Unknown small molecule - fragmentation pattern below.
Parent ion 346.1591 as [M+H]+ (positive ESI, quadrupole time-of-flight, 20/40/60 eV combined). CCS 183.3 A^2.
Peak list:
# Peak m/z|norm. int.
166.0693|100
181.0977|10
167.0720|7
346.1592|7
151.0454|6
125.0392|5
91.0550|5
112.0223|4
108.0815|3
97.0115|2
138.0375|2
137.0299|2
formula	C18H23N3O2S
smiles	CCN(Cc1nc2c(s1)CC(C)CC2)C(=O)c1cc(OC)ccn1
